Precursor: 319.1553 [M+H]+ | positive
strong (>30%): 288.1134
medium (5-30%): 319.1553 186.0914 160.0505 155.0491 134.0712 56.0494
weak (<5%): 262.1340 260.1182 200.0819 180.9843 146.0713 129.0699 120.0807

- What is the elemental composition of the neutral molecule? C19H18N4O
- Can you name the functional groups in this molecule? amide, benzene ring, imidazole
- Resolved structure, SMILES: CNC(=O)C1=C(C)Nc2nc3ccccc3n2C1c1ccccc1
- Name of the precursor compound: N,2-dimethyl-4-phenyl-1,4-dihydropyrimido[1,2-a]benzimidazole-3-carboxamide
- Which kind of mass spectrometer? Orbitrap ID-X
- Energy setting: 30% (normalized)
